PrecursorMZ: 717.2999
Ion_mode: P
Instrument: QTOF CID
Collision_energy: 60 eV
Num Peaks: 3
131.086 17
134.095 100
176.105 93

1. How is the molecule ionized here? [2M+Na]+
2. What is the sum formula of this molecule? C19H25NO3S
3. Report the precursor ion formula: C38H50N2NaO6S2+
4. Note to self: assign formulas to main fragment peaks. 176.105 C9H15NNaO+; 134.095 C7H13NNa+; 131.086 C10H11+
5. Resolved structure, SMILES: O=C(CS(=O)(=O)C1CCCc2ccccc21)NC(C1CC1)C1CC1
